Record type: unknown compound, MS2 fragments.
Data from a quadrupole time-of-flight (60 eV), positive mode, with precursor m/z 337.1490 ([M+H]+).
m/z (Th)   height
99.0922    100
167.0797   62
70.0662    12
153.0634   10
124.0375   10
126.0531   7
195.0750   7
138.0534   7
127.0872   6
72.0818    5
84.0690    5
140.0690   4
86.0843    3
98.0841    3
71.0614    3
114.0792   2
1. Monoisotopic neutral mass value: 336.1409
2. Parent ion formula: C13H20F3N4O3+
3. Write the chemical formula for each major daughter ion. 195.0750 C7H10F3N2O+, 167.0797 C6H10F3N2+, 153.0634 C5H8F3N2+, 138.0534 C5H7F3N+, 126.0531 C4H7F3N+, 124.0375 C4H5F3N+, 99.0922 C5H11N2+, 70.0662 C4H8N+
4. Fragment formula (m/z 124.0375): C4H5F3N+
5. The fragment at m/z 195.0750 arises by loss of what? C6H10N2O2
6. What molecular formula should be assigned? C13H19F3N4O3
7. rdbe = 5
8. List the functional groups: amide, lactam, tertiary amine, piperazine, trifluoromethyl
9. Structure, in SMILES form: CN1CCN(CC(=O)N2CCN(CC(F)(F)F)C(=O)C2)CC1=O
